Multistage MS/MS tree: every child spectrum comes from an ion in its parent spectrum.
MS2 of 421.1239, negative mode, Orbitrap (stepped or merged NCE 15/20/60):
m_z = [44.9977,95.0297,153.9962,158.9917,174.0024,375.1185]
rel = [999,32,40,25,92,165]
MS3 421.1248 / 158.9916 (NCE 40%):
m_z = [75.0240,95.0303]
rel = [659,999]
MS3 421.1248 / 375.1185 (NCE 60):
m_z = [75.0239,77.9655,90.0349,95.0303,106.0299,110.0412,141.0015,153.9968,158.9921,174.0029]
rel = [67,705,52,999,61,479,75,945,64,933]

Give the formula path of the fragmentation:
C20H22FN2O5S-, minus CH2O2 gives C19H20FN2O3S-
Question: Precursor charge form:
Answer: [M+HCOO]-
Question: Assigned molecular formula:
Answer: C19H21FN2O3S
Question: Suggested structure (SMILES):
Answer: O=C(NCc1ccccc1)C1CCN(S(=O)(=O)c2ccccc2F)CC1
